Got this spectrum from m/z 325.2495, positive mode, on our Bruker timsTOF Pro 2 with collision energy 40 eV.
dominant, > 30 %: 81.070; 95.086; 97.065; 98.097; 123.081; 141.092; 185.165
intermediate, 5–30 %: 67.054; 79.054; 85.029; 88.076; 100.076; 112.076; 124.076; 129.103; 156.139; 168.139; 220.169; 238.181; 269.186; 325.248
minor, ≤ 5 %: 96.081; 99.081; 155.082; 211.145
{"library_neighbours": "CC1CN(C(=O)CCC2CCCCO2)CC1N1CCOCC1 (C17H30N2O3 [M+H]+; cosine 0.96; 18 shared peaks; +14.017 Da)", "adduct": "[M+H]+", "candidate_formulas": "C18H32N2O3 (+2.9 ppm), C16H34F2N2S (+3.5 ppm), C18H32F4 (-5.5 ppm), C18H35ClF2 (+8.3 ppm); 12 CHNOPSFCl formulas within 10 ppm", "formula": "C18H32N2O3", "fragments": "185.165 C10H21N2O+; 98.097 C6H12N+; 97.065 C6H9O+; 95.086 C7H11+; 81.070 C6H9+", "groups": "amide; tertiary amine; morpholine; pyrrolidine", "smiles": "CCC1CN(C(=O)CCC2CCCCO2)CC1N1CCOCC1", "name": "1-[3-ethyl-4-(morpholin-4-yl)pyrrolidin-1-yl]-3-(oxan-2-yl)propan-1-one"}
